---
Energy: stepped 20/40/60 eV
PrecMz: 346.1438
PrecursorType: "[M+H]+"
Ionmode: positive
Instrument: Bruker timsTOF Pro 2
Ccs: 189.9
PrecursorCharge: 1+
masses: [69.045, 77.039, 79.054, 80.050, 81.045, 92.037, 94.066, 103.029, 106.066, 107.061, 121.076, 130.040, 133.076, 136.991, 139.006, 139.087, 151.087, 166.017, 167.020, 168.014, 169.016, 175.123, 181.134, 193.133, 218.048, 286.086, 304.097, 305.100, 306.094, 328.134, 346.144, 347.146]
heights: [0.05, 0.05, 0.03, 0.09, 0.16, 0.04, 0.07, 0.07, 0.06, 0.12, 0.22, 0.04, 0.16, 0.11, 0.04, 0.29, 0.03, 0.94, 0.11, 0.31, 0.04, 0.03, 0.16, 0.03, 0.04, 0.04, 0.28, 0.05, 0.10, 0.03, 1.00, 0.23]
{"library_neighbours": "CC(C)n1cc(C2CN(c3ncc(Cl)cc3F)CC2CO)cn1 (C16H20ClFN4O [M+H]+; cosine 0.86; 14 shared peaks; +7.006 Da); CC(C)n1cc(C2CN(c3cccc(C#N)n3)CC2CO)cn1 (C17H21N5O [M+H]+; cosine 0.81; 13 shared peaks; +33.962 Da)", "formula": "C17H20ClN5O", "precursor_ion": "C17H21ClN5O+", "neutral_losses": "C3H6 (propene) to 304.097", "smiles": "n1cc(C2CN(c3ncc(C#N)cc3Cl)CC2CO)cn1C(C)C"}
